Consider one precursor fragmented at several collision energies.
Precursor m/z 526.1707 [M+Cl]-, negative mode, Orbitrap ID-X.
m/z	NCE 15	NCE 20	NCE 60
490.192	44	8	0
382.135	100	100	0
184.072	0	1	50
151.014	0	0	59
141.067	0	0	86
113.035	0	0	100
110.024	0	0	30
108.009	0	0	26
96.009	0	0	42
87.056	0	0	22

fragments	184.072 C7H10N3O3-; 151.014 C6H3N2O3-; 141.067 C6H9N2O2-; 113.035 C4H5N2O2-; 108.009 C5H2NO2-; 96.009 C4H2NO2-; 87.056 C3H7N2O-
formula	C22H29N5O8
smiles	CCOC(=O)C=CC(=O)N(CC(N)=O)NC(=O)C(C)NC(=O)C(C)NC(=O)OCc1ccccc1
